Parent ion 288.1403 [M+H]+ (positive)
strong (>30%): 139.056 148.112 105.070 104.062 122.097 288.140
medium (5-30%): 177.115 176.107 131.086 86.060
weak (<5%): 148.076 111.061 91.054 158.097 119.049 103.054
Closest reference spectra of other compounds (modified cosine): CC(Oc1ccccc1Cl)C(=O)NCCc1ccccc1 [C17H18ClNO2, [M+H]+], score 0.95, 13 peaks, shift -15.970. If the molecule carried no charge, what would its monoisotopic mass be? 287.1322. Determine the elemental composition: C17H18FNO2. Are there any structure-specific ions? 91.054 = benzyl/tropylium. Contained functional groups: amide, benzene ring, aryl fluoride. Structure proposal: c1ccccc1CCNC(=O)C(C)Oc1ccc(F)cc1. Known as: 2-(4-fluorophenoxy)-N-(2-phenylethyl)propanamide. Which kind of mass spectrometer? Bruker timsTOF Pro 2. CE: 20 eV. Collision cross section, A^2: 167.5.
